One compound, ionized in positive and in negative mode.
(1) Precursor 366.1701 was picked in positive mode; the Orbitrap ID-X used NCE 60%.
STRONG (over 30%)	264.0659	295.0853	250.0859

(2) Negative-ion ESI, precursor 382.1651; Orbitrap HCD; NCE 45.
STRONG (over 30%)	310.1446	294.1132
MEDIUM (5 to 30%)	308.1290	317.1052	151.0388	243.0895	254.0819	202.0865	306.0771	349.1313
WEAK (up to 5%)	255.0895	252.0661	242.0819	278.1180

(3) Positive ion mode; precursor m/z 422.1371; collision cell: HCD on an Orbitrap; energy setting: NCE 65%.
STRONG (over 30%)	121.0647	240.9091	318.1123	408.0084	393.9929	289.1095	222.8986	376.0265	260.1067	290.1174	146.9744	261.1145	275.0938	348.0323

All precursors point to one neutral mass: 383.1734 from 366.1701 as [M+H-H2O]+; 383.1724 from 382.1651 as [M-H]-; 383.1739 from 422.1371 as [M+K]+.
{"formula": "C22H25NO5", "fragments": "from the [M+H-H2O]+ precursor, 295.0853 C17H13NO4+, 264.0659 C16H10NO3+, 250.0859 C16H12NO2+", "class": "Organoheterocyclic compounds > Quinolines and derivatives > Phenylquinolines", "smiles": "OC1(c2ccc(OC)cc2)c2c(ccc(CC=C(C)C)c2O)NC(=O)C1OC", "name": "peniprequinolone", "reported_from": "Penicillium simplicissimum, Penicillium janczewskii, Penicillium aurantiogriseum, Geosmithia namyslowskii"}
